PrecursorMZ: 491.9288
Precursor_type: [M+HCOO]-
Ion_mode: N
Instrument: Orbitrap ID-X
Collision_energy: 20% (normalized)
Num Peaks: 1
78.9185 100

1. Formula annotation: C9H16Br2N5O4P
2. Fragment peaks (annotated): 78.9185 Br-
3. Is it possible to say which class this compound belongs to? Organoheterocyclic compounds > Azoles > Imidazoles
4. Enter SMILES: Cn1c(COP(=O)(NCCBr)NCCBr)cnc1[N+](=O)[O-]
5. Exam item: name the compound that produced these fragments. evofosfamide
